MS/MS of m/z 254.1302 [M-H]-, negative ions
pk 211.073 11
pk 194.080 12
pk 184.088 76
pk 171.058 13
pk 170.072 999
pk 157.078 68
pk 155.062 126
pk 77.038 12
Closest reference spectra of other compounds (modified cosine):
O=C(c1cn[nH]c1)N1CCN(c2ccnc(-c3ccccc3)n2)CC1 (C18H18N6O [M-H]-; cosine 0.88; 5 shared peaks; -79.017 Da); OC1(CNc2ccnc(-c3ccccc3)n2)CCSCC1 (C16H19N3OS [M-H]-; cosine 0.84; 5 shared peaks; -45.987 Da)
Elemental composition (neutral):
C15H17N3O
Precursor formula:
C15H16N3O-
Exercise: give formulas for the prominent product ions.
184.088 C11H10N3-, 170.072 C10H8N3-, 157.078 C10H9N2-, 155.062 C10H7N2-
Which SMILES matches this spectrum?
OC1(CNc2ccnc(-c3ccccc3)n2)CCC1
Compound:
1-{[(2-phenylpyrimidin-4-yl)amino]methyl}cyclobutan-1-ol
Instrument:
Bruker timsTOF Pro 2
Collision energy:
40 eV
CCS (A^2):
161.9
